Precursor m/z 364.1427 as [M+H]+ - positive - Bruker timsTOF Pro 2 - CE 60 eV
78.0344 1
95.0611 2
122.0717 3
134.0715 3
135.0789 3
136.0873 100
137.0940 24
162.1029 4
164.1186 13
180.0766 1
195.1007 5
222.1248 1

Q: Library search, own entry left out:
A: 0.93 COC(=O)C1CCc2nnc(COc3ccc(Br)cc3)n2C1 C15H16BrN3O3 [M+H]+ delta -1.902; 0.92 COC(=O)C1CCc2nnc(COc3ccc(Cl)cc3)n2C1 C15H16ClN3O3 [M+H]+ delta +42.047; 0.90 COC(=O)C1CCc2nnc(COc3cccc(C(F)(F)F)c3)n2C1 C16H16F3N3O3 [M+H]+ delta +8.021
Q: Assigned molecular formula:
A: C18H22ClN3O3
Q: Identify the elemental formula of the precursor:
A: C18H23ClN3O3+
Q: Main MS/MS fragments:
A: 164.1186 C9H14N3+; 162.1029 C9H12N3+; 136.0873 C7H10N3+; 134.0715 C7H8N3+
Q: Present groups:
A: ester; methoxy; benzene ring; aryl chloride
Q: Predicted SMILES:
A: COC(=O)C1CCc2nnc(CCCOc3ccc(Cl)cc3C)n2C1
